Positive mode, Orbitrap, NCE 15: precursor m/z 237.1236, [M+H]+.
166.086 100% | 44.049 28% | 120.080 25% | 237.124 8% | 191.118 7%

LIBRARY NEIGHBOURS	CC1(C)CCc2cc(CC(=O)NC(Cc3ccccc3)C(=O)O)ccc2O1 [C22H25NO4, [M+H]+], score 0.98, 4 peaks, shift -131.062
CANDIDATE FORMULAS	C12H16N2O3 (+1.0 ppm), C10H18F2N2S (+1.9 ppm), C9H17FN2O4 (-3.9 ppm), C7H17ClN6O (+4.6 ppm)
FORMULA	C12H16N2O3
FRAGMENTS	166.086 C9H12NO2+; 120.080 C8H10N+; 44.049 C2H6N+
GROUPS	carboxylic acid; amide; primary amine; benzene ring
SMILES	CC(N)C(=O)NC(Cc1ccccc1)C(=O)O
NAME	Ala-phe
